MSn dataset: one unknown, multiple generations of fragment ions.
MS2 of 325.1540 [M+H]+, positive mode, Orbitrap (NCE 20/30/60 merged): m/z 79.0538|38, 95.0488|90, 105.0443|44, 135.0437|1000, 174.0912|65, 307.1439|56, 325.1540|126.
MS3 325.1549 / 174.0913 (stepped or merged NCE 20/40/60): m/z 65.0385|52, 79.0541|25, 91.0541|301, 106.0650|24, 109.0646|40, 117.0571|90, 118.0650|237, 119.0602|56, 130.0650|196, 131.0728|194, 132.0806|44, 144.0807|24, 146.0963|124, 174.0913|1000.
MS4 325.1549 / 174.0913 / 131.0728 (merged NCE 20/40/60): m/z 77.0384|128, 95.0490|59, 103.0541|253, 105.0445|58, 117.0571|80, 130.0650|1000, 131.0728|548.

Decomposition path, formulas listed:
C19H21N2O3+, minus C8H9NO2 gives C11H12NO+, minus C2H3O gives C9H9N+
1. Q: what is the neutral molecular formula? C19H20N2O3
2. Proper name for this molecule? 2-methoxy-N-[1-(4-methylphenyl)-2-oxopyrrolidin-3-yl]benzamide
3. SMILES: O(C)c1ccccc1C(=O)NC1CCN(c2ccc(C)cc2)C1=O
